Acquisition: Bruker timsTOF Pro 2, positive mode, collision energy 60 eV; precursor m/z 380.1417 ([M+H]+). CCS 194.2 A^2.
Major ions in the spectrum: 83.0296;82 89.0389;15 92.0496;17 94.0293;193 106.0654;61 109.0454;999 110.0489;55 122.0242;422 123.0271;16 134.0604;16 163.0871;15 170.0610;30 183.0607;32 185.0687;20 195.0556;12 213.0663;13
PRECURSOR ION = C21H19FN3O3+
FORMULA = C21H18FN3O3
SMILES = CNC(=O)c1cccc(NC(=O)c2cccnc2OCc2ccccc2F)c1
NAME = 2-[(2-fluorophenyl)methoxy]-N-[3-(methylcarbamoyl)phenyl]pyridine-3-carboxamide
